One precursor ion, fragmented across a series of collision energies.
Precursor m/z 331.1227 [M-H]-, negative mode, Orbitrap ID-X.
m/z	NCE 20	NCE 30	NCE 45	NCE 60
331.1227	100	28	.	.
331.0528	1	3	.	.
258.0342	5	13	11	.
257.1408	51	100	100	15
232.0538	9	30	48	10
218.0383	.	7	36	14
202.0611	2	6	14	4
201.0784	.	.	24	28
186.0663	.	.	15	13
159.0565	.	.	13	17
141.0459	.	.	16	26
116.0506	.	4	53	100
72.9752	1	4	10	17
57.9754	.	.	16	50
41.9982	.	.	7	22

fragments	258.0342 C12H8N3O2S-; 232.0538 C11H10N3OS-; 218.0383 C10H8N3OS-; 186.0663 C10H8N3O-; 141.0459 C9H5N2-; 72.9752 C2HOS-; 57.9754 CNS-; 41.9982 CNO-
formula	C16H20N4O2S
smiles	CC(C)(C)NC(=O)CSc1nc(=O)c(-c2ccccc2)c(N)[nH]1
